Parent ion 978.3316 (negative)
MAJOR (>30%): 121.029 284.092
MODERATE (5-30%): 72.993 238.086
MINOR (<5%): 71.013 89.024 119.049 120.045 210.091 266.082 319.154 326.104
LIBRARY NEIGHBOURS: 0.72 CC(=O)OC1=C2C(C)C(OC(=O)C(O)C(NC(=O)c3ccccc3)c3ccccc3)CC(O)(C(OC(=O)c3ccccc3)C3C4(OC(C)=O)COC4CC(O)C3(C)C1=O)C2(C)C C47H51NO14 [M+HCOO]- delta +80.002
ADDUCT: [M+Cl]-
FORMULA: C50H57NO17
FRAGMENTS: 284.092 C16H14NO4-, 266.082 C16H12NO3-, 238.086 C15H12NO2-, 121.029 C7H5O2-, 89.024 C3H5O3-
RDBE: 23
GROUPS: ester; amide; ketone; alcohol; glycoside; benzene ring
SMILES: C1(OC2OCC(O)C(O)C2O)CC2OCC2(OC(C)=O)C2C(OC(=O)c3ccccc3)C3(O)CC(OC(=O)C(O)C(NC(=O)c4ccccc4)c4ccccc4)C(C)=C(C(O)C(=O)C12C)C3(C)C
NAME: 10-Deacetyl-7-xylosyl Paclitaxel
MAIN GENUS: Taxus
INSTRUMENT: Orbitrap ID-X
COLLISION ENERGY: stepped or merged NCE 20/30/60
